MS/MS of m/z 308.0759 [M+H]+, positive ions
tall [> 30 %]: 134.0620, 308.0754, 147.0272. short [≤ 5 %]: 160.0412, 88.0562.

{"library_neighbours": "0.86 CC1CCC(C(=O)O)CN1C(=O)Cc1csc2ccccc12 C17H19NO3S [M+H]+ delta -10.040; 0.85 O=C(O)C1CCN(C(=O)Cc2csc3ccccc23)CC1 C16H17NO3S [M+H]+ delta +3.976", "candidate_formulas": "C15H14FNO3S (+2.5 ppm), C15H17NO2S2 (-4.7 ppm), C9H16F3NO5S (-4.9 ppm); 58 CHNOPSFCl formulas within 10 ppm", "formula": "C15H14FNO3S", "smiles": "O=C(Cc1csc2ccccc12)N1CCC(F)(C(=O)O)C1", "instrument": "Bruker timsTOF Pro 2", "collision_energy": "20 eV", "ccs": "169.9"}
